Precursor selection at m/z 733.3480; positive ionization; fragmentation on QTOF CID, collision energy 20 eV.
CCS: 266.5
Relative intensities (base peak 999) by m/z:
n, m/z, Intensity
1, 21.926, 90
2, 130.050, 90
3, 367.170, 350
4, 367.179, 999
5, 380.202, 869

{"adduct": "[2M+H]+", "formula": "C20H22N4O3", "groups": "amide, benzene ring, pyridine, piperidine", "smiles": "CC(C)c1nc(C2CCCN(C(=O)c3cc(=O)c4ccccc4[nH]3)C2)no1", "name": "2-{3-[5-(propan-2-yl)-1,2,4-oxadiazol-3-yl]piperidine-1-carbonyl}-1,4-dihydroquinolin-4-one"}
